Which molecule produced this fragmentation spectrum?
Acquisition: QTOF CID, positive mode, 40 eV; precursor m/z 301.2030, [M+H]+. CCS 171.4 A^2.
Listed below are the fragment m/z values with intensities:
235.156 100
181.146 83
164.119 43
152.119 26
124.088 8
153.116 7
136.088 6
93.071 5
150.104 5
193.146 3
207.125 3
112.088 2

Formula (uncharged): C17H24N4O. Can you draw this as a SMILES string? CCn1cnnc1C1CCCN(C(=O)C2CC3C=CC2C3)C1.
